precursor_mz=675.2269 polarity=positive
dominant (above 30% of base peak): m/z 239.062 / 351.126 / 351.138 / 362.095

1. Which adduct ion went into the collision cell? [2M+Na]+
2. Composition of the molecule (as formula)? C17H15FN4O2
3. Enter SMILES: O=C(c1cccc2nn[nH]c12)N1CCC(Oc2cccc(F)c2)C1
4. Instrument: Bruker timsTOF Pro 2
5. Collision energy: 40 eV
6. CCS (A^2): 240.2
